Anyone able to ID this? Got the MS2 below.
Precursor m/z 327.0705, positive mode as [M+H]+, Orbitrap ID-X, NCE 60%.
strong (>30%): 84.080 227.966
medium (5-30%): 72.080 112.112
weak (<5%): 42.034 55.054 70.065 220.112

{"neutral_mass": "326.0630", "precursor_ion": "C14H20BrN2O2+", "fragments": "227.966 C8H7BrNO2+; 112.112 C7H14N+; 84.080 C5H10N+", "diagnostic_ions": "70.065 = pyrrolinium (proline/pyrrolidine immonium)", "formula": "C14H19BrN2O2", "rdbe": "6", "groups": "carboxylic acid, tertiary amine, aniline nitrogen, benzene ring, pyrrolidine, aryl bromide", "smiles": "O=C(O)c1cc(Br)cc(NCCCN2CCCC2)c1"}
